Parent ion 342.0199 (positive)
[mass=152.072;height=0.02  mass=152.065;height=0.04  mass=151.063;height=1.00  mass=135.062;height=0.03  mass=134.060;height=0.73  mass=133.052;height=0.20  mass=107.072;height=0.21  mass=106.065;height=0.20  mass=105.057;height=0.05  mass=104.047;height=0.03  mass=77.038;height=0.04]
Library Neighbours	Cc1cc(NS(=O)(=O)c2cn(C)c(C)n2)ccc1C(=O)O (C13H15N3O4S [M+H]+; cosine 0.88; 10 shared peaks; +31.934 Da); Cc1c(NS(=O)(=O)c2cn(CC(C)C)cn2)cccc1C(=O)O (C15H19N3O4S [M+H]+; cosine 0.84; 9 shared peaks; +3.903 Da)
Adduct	[M+H]+
Candidate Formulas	C14H12ClNO5S (+0.4 ppm), C8H7F3N5O5P (-3.1 ppm), C14H6F3NO6 (-6.2 ppm), C12H15Cl2FNO3P (-7.2 ppm); 107 CHNOPSFCl formulas within 10 ppm
Formula	C14H12ClNO5S
Fragments	151.063 C8H9NO2+; 134.060 C8H8NO+; 133.052 C8H7NO+; 106.065 C7H8N+; 105.057 C7H7N+
Name	4-(3-chloro-2-hydroxybenzenesulfonamido)-2-methylbenzoic acid
Smiles	Cc1cc(NS(=O)(=O)c2cccc(Cl)c2O)ccc1C(=O)O
Instrument	Bruker timsTOF Pro 2
Collision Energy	stepped 20/40/60 eV
Ccs	172.2
